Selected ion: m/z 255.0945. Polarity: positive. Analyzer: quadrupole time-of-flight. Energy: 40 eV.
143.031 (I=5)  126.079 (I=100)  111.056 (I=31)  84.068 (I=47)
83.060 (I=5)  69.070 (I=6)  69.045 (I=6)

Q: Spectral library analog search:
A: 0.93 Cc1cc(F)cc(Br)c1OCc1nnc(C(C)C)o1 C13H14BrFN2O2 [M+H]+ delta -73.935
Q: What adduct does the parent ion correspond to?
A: [M+H]+
Q: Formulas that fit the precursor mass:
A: C12H12F2N2O2 (+2.1 ppm), C10H17F2O3P (-4.4 ppm), C11H17ClF2O2 (-5.1 ppm), C8H19N2O3PS (+7.2 ppm); 17 CHNOPSFCl formulas within 10 ppm
Q: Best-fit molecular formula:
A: C12H12F2N2O2
Q: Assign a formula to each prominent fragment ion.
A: 143.031 C7H5F2O+, 126.079 C6H10N2O+, 84.068 C4H8N2+, 83.060 C4H7N2+, 69.045 C3H5N2+
Q: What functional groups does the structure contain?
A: benzene ring, aryl fluoride
Q: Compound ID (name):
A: 2-[(2,5-difluorophenoxy)methyl]-5-(propan-2-yl)-1,3,4-oxadiazole
Q: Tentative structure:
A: CC(C)c1nnc(COc2cc(F)ccc2F)o1
